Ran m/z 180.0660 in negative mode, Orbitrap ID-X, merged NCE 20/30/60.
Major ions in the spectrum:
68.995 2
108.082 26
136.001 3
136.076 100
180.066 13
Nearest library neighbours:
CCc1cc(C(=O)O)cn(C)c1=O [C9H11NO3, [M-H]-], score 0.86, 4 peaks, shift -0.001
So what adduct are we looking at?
[M-H]-
So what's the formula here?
C9H11NO3
Q: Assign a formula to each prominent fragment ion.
136.076 C8H10NO-; 108.082 C7H10N-
What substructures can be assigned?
carboxylic acid, pyridine
Enter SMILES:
CC(C)c1cc(C(=O)O)cc(=O)[nH]1
